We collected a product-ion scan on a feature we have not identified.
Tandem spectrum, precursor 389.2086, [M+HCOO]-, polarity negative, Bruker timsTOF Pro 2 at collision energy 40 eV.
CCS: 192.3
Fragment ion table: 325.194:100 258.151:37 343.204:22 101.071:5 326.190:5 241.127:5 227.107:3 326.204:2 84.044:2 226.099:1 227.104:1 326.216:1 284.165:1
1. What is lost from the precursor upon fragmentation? CH2O2 (formic acid from the adduct) to 343.204
2. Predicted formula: C20H28N2O3
3. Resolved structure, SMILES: COc1cccc(CC2(C(=O)NCCCC(N)=O)CC3CCC2C3)c1
